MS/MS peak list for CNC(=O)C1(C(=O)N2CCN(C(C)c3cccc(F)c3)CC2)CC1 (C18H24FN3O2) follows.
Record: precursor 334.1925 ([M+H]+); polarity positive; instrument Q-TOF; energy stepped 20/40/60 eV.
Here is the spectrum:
|peak_mz|INTENSITY|
|-----|-----|
|77.0393|16|
|84.0688|10|
|87.0924|7|
|103.0548|58|
|123.0610|79|
|126.0555|15|
|136.0762|15|
|152.0712|9|
|163.0871|12|
|181.0976|30|
|212.1398|100|
|334.1929|73|
Ion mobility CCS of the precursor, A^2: 176.3
